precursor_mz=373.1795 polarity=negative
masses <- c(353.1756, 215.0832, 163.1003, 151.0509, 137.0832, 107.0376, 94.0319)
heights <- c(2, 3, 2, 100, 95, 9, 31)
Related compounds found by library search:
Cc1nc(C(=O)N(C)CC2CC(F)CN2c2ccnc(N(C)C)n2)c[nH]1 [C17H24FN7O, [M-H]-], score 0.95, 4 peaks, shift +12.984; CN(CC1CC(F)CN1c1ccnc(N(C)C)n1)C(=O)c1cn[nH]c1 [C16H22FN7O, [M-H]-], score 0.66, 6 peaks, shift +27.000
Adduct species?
[M-H]-
Which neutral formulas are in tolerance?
C20H26F4O2 (-0.3 ppm), C18H23FN6O2 (+0.3 ppm), C10H25ClF2N10O (-0.4 ppm); 74 CHNOPSFCl formulas within 10 ppm
Neutral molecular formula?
C18H23FN6O2
Structure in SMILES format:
c1cnc(N(C)C)nc1N1CC(F)CC1CN(C)C(=O)c1ncccc1O
Which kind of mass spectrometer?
Bruker timsTOF Pro 2
CE:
40 eV
CCS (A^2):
192.9
